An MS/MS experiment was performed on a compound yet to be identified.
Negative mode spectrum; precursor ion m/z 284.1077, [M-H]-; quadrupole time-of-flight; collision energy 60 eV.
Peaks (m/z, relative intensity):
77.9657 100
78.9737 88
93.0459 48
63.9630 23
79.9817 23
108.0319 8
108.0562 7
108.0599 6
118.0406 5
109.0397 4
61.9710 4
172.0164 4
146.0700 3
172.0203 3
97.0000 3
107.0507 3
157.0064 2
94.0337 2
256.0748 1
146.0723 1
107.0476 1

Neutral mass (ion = [M-H]-): 284.1077 + 1.0073 = 285.1150 Da.
Entry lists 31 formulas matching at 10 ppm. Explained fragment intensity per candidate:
C12H19N3O3S +0.9 ppm, 99%
C9H20FN3O4S -3.1 ppm, 78%
C10H24NO4PS -4.9 ppm, 69%
C11H24ClNO3S -5.5 ppm, 88%
C8H18F2N5O2P -5.8 ppm, 61%
Only C12H19N3O3S explains m/z 256.0748, assigning it to C10H14N3O3S-; C11H24ClNO3S does not.
Looks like C12H19N3O3S is the answer: fragments fit, +0.9 ppm, RDBE 5.
Fragment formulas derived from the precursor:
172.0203 C5H6N3O2S-, loss of C7H12O
93.0459 C5H5N2-, loss of C7H13NO3S
79.9817 H2NO2S-, loss of C12H16N2O
78.9737 HNO2S-, loss of C12H17N2O
77.9657 NO2S-, loss of C12H18N2O
63.9630 O2S-, loss of C12H18N3O
61.9710 NOS-, loss of C12H18N2O2
Cleavage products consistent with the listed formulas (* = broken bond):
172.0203 *N(*)c1ncccc1S(N)(=O)=O
79.9817 *S(N)(=O)=O
78.9737 *S(N)(=O)=O
77.9657 *S(N)(=O)=O
So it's CC1(O)CCCN(c2ncccc2S(N)(=O)=O)CC1, which fits C12H19N3O3S.
